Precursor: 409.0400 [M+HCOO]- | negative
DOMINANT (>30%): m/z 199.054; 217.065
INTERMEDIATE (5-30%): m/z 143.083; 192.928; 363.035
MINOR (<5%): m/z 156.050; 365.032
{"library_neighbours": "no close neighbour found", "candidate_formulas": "C10H21O8PS2 (+0.7 ppm), C14H18Cl2N2O3S (+0.8 ppm), C21H13FOS2 (+7.2 ppm); 165 CHNOPSFCl formulas within 10 ppm", "formula": "C14H18Cl2N2O3S", "smiles": "Clc1ccc(Cl)cc1S(=O)CCN1CCC(O)(C(N)=O)CC1", "name": "1-[2-(2,5-dichlorobenzenesulfinyl)ethyl]-4-hydroxypiperidine-4-carboxamide", "instrument": "Bruker timsTOF Pro 2", "collision_energy": "20 eV", "ccs": "193.3"}
